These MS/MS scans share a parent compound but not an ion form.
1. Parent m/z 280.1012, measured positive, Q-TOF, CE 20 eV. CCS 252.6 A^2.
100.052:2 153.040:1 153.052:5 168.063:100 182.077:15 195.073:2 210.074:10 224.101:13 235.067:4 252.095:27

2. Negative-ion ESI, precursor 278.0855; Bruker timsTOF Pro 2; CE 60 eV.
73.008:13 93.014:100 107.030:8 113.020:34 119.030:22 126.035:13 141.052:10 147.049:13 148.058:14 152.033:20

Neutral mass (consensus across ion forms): 279.0939 from 280.1012 as [M+H]+; 279.0928 from 278.0855 as [M-H]-
{"formula": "C12H11F2N5O", "fragments": "from the [M+H]+ precursor, 210.074 C11H10F2NO+; 182.077 C10H10F2N+; 168.063 C9H8F2N+; 153.052 C9H7F2+", "smiles": "O=C(Cn1cnnn1)N1CCc2c(F)ccc(F)c2C1"}
